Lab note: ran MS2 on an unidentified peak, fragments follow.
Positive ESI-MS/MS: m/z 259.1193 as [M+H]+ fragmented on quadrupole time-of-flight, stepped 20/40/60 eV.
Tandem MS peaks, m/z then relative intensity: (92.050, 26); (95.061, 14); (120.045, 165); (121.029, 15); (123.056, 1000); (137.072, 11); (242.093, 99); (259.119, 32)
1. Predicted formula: C13H14N4O2
2. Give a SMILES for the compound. Cc1[nH]nc(C(=O)Nc2ccc(C(N)=O)cc2)c1C
3. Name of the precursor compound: N-(4-carbamoylphenyl)-4,5-dimethyl-1H-pyrazole-3-carboxamide
